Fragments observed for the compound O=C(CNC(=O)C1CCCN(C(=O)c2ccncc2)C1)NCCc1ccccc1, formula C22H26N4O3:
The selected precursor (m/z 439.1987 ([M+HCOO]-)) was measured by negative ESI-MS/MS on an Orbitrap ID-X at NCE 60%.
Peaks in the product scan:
155.082; 100 = C7H11N2O2-
73.040; 74 = C2H5N2O-
177.103; 66 = C10H13N2O-
99.020; 53 = C3H3N2O2-
41.998; 46 = CNO-
44.998; 45
121.040; 28 = C6H5N2O-
91.055; 23 = C7H7-
137.072; 14 = C7H9N2O-
110.061; 10 = C6H8NO-
71.025; 5 = C2H3N2O-
147.056; 5 = C8H7N2O-
203.082; 5 = C11H11N2O2-
167.082; 4 = C8H11N2O2-
112.076; 4 = C6H10NO-
175.087; 3 = C10H11N2O-
